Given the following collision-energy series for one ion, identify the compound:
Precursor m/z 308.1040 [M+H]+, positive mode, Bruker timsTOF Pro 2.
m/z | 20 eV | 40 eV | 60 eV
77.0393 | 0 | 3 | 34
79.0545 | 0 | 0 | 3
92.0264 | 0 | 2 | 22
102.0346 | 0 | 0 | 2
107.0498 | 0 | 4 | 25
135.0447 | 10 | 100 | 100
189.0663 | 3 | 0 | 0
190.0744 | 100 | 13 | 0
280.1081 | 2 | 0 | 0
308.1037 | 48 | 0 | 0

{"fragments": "190.0744 C10H10N2O2+; 107.0498 C7H7O+; 77.0393 C6H5+", "formula": "C17H13N3O3", "smiles": "COc1ccc(-c2nnc(COc3cccc(C#N)c3)o2)cc1"}
